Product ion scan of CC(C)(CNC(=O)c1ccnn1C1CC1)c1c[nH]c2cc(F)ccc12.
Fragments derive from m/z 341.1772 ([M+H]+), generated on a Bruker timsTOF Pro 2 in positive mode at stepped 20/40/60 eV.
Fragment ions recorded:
ion 95.025: 50 C4H3N2O+; ion 135.053: 43; ion 148.057: 46; ion 149.065: 10; ion 152.083: 10 C7H10N3O+; ion 161.064: 23 C10H8FN+; ion 164.083: 7 C8H10N3O+; ion 166.098: 10 C8H12N3O+; ion 174.072: 19 C11H9FN+; ion 175.080: 32 C11H10FN+; ion 176.088: 77 C11H11FN+; ion 189.095: 8 C12H12FN+; ion 190.103: 84 C12H13FN+; ion 206.129: 16 C11H16N3O+; ion 230.135: 10; ion 341.178: 100 C19H22FN4O+
Ion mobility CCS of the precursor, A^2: 181.9
